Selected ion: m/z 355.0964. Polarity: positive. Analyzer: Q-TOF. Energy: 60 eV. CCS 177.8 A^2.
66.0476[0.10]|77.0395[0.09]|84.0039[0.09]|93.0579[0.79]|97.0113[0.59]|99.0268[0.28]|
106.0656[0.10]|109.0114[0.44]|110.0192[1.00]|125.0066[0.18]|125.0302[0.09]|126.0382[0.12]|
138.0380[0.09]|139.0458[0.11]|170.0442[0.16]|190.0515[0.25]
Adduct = [M+H]+
Candidate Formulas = C7H18Cl2F2N8O2 (-1.9 ppm), C13H20F2N2O3S2 (+2.2 ppm), C13H21ClFN2O4P (-5.7 ppm), C17H16F2O6 (-6.7 ppm), C13H17F3N2O4S (+8.5 ppm); 128 CHNOPSFCl formulas within 10 ppm
Formula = C13H20F2N2O3S2
Fragments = 99.0268 C5H7S+, 66.0476 C5H6+
Smiles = CC(C)(C)C(=O)NCCc1ccc(S(=O)(=O)NCC(F)F)s1
